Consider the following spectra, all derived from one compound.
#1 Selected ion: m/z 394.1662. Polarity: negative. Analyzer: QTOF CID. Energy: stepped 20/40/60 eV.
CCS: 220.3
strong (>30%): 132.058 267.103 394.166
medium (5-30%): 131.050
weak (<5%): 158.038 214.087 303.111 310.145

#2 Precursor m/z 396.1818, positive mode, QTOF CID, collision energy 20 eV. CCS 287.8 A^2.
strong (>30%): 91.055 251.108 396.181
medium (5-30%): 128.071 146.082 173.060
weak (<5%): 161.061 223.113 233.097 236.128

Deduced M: 395.1735 from 394.1662 as [M-H]-; 395.1745 from 396.1818 as [M+H]+.
Formula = C23H25NO5
Fragments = from the [M+H]+ precursor, 251.108 C17H15O2+; 173.060 C11H9O2+; 146.082 C6H12NO3+; 128.071 C6H10NO2+; 91.055 C7H7+
Smiles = O=C(O)CC1CN(C(=O)C2CC2c2ccc(OCc3ccccc3)cc2)CCO1
Name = 2-(4-{2-[4-(benzyloxy)phenyl]cyclopropanecarbonyl}morpholin-2-yl)acetic acid
